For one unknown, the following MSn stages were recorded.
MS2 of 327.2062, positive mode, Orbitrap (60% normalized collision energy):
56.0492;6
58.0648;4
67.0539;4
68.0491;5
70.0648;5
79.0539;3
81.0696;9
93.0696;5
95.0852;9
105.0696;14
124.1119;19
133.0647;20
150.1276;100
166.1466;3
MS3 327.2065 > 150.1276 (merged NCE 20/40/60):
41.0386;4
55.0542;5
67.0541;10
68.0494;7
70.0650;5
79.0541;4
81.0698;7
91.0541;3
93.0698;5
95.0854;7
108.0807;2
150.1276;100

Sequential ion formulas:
C20H27N2O2+ -(C10H11NO2)-> C10H16N+
{"adduct": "[M+H]+", "formula": "C20H26N2O2", "smiles": "O=C(C1CCc2ccccc2O1)N1CC(N2CC3CCCC3C2)C1"}
